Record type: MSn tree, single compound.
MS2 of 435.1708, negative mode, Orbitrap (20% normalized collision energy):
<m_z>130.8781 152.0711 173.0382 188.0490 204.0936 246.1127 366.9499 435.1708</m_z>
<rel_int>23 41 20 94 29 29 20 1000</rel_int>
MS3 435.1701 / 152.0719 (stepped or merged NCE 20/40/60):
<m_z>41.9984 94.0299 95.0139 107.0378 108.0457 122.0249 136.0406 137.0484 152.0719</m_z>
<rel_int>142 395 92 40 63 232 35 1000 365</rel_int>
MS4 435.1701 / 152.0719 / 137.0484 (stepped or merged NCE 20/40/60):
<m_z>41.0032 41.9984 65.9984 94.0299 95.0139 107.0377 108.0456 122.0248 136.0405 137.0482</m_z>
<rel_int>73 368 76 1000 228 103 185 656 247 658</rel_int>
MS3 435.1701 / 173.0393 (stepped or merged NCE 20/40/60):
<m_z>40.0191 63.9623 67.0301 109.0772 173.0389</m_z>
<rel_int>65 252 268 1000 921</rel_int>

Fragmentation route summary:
C20H27N4O5S-, minus C12H17N3O3S gives C8H10NO2-, minus CH3 gives C7H7NO2-
C20H27N4O5S-, minus C14H18N2O3 gives C6H9N2O2S-
Q: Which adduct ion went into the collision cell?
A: [M-H]-
Q: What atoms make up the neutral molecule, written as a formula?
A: C20H28N4O5S
Q: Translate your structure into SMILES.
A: COc1cc(NC(=O)C2CCN(S(=O)(=O)c3cn(C(C)C)cn3)CC2)cc(OC)c1
Q: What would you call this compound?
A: N-(3,5-DIMETHOXYPHENYL)-1-{[1-(PROPAN-2-YL)-1H-IMIDAZOL-4-YL]SULFONYL}PIPERIDINE-4-CARBOXAMIDE
